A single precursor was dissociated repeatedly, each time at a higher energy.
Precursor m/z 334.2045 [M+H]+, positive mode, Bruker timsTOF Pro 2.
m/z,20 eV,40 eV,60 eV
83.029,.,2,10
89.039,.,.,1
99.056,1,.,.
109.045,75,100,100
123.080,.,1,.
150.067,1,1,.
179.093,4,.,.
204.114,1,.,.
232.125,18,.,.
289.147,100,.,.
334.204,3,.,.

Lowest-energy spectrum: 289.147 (C15H18FN4O+) on top. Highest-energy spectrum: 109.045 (C7H6F+) on top.
{"fragments": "289.147 C15H18FN4O+, 232.125 C13H15FN3+, 109.045 C7H6F+", "formula": "C17H24FN5O", "smiles": "CN(Cc1ccc(F)cc1)C(=O)NCC(c1cnn(C)c1)N(C)C"}
